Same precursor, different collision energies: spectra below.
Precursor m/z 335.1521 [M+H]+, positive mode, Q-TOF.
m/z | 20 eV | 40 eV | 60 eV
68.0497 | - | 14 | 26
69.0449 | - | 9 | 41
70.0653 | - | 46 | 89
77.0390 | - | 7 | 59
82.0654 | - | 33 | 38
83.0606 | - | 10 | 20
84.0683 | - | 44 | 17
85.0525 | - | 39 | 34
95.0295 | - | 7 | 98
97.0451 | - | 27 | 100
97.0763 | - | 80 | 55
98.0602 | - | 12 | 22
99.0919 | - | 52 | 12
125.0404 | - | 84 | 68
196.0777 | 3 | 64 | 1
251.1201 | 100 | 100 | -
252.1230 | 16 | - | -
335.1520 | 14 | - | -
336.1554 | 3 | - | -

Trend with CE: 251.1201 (C13H16FN2O2+) dominant early, 97.0451 (C6H6F+) dominant late.
formula: C16H19FN4O3
smiles: Cc1nc(CN2CCN(C(=O)COc3ccccc3F)CC2)no1
